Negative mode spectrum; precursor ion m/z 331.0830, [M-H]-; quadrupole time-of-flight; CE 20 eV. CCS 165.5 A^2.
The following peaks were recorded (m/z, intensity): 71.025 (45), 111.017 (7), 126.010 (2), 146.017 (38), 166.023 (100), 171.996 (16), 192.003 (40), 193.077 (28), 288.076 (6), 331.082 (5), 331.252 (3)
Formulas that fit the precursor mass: C14H16F3N2O2P (+0.4 ppm), C13H12F4N4O2 (+1.9 ppm), C8H13ClF4N8 (+4.5 ppm), C14H16N6S2 (+7.5 ppm); 84 CHNOPSFCl formulas within 10 ppm. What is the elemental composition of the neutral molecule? C13H12F4N4O2. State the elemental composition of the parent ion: C13H11F4N4O2-. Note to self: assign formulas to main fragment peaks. 192.003 C5HF3N3O2-; 171.996 C5F2N3O2-; 166.023 C4H3F3N3O-; 146.017 C4H2F2N3O-; 71.025 C2H3N2O-. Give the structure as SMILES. O=C(NCCc1ccc(F)cc1)NCc1nc(C(F)(F)F)no1. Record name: 1-[2-(4-fluorophenyl)ethyl]-3-{[3-(trifluoromethyl)-1,2,4-oxadiazol-5-yl]methyl}urea.
